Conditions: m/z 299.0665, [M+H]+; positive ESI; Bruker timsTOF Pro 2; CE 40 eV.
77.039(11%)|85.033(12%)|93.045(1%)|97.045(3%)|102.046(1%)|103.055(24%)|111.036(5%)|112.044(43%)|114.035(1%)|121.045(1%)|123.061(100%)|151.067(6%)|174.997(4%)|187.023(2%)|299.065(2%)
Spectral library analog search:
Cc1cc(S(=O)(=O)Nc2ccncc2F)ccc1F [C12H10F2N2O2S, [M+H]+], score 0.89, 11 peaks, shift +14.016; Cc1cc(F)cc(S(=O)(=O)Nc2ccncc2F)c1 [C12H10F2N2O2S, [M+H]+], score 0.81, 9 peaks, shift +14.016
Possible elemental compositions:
C13H12F2N2O2S (+1.6 ppm), C6H15ClF3N4O2P (+6.4 ppm), C8H15N2O8P (+8.8 ppm), C10H16F2N2O2S2 (-9.7 ppm); 61 CHNOPSFCl formulas within 10 ppm
Formula:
C13H12F2N2O2S
Can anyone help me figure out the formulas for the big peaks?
123.061 C8H8F+, 103.055 C8H7+, 77.039 C6H5+
Functional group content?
sulfonamide; benzene ring; pyridine; aryl fluoride
Inferred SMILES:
Cc1cc(S(=O)(=O)Nc2ccncc2F)cc(C)c1F
